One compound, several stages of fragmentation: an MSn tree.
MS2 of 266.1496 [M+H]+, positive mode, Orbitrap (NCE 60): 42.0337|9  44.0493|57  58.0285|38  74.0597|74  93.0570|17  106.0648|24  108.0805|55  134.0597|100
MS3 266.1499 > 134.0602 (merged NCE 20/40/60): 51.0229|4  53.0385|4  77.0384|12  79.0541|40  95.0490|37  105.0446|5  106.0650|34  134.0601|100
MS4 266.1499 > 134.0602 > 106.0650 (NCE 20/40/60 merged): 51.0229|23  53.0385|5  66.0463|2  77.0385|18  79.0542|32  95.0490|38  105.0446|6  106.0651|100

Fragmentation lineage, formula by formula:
C13H20N3O3+ -(C5H12N2O2)-> C8H8NO+ -(CO)-> C7H8N+
FORMULA	C13H19N3O3
SMILES	C(OC)C(N)C(=O)Nc1ccc(C(=O)NC)cc1C
